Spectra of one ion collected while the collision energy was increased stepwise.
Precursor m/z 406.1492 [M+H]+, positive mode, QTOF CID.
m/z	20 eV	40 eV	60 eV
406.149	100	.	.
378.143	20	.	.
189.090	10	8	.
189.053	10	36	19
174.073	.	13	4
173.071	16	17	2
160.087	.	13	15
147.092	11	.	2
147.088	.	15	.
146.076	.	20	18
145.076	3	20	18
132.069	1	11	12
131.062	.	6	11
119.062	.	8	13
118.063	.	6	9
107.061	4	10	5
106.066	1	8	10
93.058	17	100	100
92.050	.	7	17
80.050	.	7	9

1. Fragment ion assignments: 189.053 C9H8F3O+, 106.066 C7H8N+
2. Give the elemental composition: C19H18F3N5O2
3. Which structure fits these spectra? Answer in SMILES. Cc1c(C(=O)NCc2cccc(OCC(F)(F)F)c2)nnn1Cc1ccncc1
